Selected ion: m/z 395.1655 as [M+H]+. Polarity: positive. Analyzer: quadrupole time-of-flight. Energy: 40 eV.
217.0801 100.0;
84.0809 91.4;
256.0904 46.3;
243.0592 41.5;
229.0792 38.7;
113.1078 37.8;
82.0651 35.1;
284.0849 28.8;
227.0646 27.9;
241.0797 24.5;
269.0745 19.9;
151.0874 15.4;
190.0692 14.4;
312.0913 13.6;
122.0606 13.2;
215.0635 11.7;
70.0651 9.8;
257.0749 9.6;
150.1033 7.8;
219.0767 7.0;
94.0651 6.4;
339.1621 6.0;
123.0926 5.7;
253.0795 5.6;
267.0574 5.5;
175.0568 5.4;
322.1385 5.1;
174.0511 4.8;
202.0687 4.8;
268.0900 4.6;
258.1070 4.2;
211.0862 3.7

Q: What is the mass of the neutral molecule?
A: 394.1576
Q: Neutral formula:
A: C20H22N6OS
Q: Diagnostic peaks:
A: 84.0809 = tetrahydropyridinium (piperidine type)
Q: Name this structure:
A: N-[4-(2,3-dihydro-1H-inden-5-yl)-1,3-thiazol-2-yl]-1-(piperidin-4-yl)-1H-1,2,3-triazole-4-carboxamide
Q: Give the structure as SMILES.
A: O=C(Nc1nc(-c2ccc3c(c2)CCC3)cs1)c1cn(C2CCNCC2)nn1
